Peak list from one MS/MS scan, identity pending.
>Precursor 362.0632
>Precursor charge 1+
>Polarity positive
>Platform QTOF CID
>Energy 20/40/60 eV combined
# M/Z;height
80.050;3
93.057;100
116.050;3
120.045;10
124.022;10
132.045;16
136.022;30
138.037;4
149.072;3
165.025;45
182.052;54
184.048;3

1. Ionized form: [M+H]+
2. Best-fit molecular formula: C16H15N3O3S2
3. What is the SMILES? Cc1cc(C#N)ccc1S(=O)(=O)Nc1ccccc1SCC(N)=O
4. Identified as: 2-{[2-(4-cyano-2-methylbenzenesulfonamido)phenyl]sulfanyl}acetamide
